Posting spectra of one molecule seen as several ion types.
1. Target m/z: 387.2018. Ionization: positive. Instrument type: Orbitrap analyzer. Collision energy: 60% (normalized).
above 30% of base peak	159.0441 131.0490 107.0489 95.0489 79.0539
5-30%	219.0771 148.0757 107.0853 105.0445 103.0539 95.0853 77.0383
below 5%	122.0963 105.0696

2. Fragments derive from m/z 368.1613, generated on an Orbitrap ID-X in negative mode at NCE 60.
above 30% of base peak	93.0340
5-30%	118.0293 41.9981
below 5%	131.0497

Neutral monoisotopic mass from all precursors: 369.1680 from 387.2018 as [M+NH4]+; 369.1686 from 368.1613 as [M-H]-.
{"formula": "C20H23N3O4", "fragments": "from the [M-H]- precursor, 118.0293 C7H4NO-, 93.0340 C6H5O-, 41.9981 CNO-", "smiles": "N#CC1(CCCN2C(=O)NC3(CCOc4ccccc43)C2=O)CCOCC1"}
